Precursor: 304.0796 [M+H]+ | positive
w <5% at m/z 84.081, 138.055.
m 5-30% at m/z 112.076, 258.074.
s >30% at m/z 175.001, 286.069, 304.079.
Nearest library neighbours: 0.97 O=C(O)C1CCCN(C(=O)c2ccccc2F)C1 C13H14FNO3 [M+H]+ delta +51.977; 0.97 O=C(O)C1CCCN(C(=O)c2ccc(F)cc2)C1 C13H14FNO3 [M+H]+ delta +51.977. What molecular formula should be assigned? C13H12F3NO4. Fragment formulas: 286.069 C13H11F3NO3+, 258.074 C12H11F3NO2+, 175.001 C7H2F3O2+, 138.055 C7H8NO2+, 112.076 C6H10NO+. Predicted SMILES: CC1CN(C(=O)c2cc(F)c(F)c(O)c2F)CC1C(=O)O. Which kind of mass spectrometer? Bruker timsTOF Pro 2. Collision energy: 20 eV. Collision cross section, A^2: 161.5.
